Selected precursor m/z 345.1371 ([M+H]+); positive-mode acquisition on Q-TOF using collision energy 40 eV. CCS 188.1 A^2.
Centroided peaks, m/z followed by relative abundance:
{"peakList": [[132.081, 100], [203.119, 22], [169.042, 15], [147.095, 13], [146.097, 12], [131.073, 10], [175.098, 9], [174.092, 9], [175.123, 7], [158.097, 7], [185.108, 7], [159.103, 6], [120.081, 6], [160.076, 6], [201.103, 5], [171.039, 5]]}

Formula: C19H21ClN2O2. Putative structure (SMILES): Cc1cc(OC(C)C(=O)Nc2cccc3c2CNCC3)ccc1Cl.
